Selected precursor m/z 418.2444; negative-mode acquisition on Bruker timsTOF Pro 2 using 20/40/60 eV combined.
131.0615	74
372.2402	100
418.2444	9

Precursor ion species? [M+HCOO]-
Which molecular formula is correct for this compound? C20H31N5O2
Calculated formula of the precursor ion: C21H32N5O4-
Peak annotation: 372.2402 C20H30N5O2-; 131.0615 C8H7N2-
2D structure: C1CN(C(=O)NCCn2c(C)nc3ccccc32)CC(C)N1CC(C)(C)O
